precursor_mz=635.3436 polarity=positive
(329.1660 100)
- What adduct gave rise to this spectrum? [2M+Na]+
- Determine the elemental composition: C17H26N2OS
- Instrument: Bruker timsTOF Pro 2
- Energy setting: 20/40/60 eV combined
- Collision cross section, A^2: 257.1
